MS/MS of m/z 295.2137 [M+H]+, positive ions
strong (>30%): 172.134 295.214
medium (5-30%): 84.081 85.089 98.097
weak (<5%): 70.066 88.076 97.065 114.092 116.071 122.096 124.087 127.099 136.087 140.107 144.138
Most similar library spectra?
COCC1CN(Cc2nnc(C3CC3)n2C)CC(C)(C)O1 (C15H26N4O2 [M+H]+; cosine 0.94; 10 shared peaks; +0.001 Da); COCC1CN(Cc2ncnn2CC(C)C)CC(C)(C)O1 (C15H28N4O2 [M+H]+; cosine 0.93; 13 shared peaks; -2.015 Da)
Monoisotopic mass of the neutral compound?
294.2056
Predicted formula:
C15H26N4O2
What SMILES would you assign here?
COCC1CN(Cc2nnc3n2CCCC3)CC(C)(C)O1
Instrument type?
Bruker timsTOF Pro 2
Which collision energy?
20/40/60 eV combined
CCS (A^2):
170.8
